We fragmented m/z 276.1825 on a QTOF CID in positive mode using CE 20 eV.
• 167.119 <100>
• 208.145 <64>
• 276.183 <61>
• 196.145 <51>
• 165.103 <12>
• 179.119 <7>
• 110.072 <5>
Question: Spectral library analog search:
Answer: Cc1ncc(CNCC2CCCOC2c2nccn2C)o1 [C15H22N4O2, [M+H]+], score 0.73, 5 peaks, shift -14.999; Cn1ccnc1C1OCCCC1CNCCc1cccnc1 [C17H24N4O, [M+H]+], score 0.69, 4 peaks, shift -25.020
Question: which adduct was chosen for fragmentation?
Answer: [M+H]+
Question: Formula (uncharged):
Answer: C14H21N5O
Question: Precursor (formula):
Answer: C14H22N5O+
Question: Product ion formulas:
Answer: 208.145 C11H18N3O+; 196.145 C10H18N3O+; 167.119 C9H15N2O+
Question: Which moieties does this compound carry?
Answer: secondary amine, imidazole
Question: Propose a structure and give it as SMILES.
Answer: CCn1ccnc1C1OCCC1CNCc1ncc[nH]1
